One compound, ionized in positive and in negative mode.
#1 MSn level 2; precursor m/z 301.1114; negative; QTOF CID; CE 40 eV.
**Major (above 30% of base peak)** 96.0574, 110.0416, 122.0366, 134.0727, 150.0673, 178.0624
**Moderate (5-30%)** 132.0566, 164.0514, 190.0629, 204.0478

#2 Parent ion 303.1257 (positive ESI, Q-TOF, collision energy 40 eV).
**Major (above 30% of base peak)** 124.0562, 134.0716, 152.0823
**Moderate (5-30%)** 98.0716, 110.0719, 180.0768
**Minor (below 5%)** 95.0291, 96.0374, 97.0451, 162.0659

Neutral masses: 302.1187 from 301.1114 as [M-H]-, 302.1184 from 303.1257 as [M+H]+.
FORMULA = C15H15FN4O2
FRAGMENTS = from the [M+H]+ precursor, 180.0768 C8H10N3O2+; 152.0823 C7H10N3O+; 134.0716 C7H8N3+; 124.0562 C7H7FN+; 98.0716 C4H8N3+
SMILES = [nH]1nc(C)cc1NC(=O)C1CC(=O)N(c2ccc(F)cc2)C1
NAME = 1-(4-fluorophenyl)-N-(3-methyl-1H-pyrazol-5-yl)-5-oxopyrrolidine-3-carboxamide
